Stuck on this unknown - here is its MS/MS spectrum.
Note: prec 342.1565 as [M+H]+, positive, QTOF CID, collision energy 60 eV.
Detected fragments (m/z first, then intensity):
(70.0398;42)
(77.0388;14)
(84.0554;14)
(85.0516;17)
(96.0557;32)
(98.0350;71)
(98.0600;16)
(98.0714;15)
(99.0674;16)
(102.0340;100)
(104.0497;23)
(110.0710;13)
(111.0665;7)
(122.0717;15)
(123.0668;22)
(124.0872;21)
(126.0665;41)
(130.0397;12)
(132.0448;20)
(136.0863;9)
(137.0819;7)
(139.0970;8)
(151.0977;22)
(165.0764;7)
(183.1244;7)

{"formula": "C17H19N5O3", "smiles": "C1(c2nncn2CC)CN(C(=O)COc2ccc(C#N)cc2)CCO1"}
